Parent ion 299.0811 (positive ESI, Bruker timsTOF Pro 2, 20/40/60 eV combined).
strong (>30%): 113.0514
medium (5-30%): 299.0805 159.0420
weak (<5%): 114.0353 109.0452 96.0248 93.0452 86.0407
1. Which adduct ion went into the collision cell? [M+H]+
2. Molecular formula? C14H10F4N2O
3. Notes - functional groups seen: amide; benzene ring; pyridine; trifluoromethyl; aryl fluoride
4. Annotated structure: O=C(Cc1cccc(C(F)(F)F)c1)Nc1ccncc1F
5. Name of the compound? N-(3-fluoropyridin-4-yl)-2-[3-(trifluoromethyl)phenyl]acetamide
